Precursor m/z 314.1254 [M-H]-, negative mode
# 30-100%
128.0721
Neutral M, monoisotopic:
315.1331
Formula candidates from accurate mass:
C13H19F2N5S (-0.8 ppm), C15H17N5O3 (-1.5 ppm), C9H18N9O2P (+1.8 ppm), C15H22FNO3S (+7.1 ppm), C13H24F3NS2 (+7.8 ppm); 34 CHNOPSFCl formulas within 10 ppm
Candidate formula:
C15H17N5O3
Formula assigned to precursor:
C15H16N5O3-
Contained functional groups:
carboxylic acid; urea; pyridine; piperidine; pyrazole
Canonical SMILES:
C1CC(C(=O)O)CN(C(=O)Nc2cnn(-c3ccncc3)c2)C1
Which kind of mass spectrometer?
Bruker timsTOF Pro 2
Energy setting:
60 eV
Collision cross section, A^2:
178.2
